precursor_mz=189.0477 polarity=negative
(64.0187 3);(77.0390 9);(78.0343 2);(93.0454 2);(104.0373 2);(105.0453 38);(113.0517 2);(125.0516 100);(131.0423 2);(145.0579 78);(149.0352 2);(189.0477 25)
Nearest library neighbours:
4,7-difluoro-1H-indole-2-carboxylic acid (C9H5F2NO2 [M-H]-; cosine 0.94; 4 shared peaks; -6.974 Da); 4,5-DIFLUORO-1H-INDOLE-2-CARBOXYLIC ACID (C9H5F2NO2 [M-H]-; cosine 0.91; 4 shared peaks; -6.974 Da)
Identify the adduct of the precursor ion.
[M-H]-
What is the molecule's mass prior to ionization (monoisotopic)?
190.0554
What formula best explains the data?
C7H8F2N2O2
RDB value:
4
Predicted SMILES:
Cc1cc(C(F)F)n(CC(=O)O)n1
Instrument:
Orbitrap ID-X
Collision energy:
stepped or merged NCE 15/20/60
